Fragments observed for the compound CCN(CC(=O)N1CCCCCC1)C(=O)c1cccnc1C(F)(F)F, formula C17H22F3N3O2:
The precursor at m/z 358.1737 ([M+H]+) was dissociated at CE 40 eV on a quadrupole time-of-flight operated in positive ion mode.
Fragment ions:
above 30% of base peak: 174.0169 [C7H3F3NO+]. 5-30%: 146.0218 [C6H3F3N+]	100.1127 [C6H14N+]. below 5%: 231.0745 [C10H10F3N2O+].
Collision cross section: 177.0
